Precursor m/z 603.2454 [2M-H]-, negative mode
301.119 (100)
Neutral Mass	302.1267
Formula	C16H18N2O4
Fragments	301.119 C16H17N2O4-
Instrument	Bruker timsTOF Pro 2
Collision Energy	20 eV
Ccs	241.3
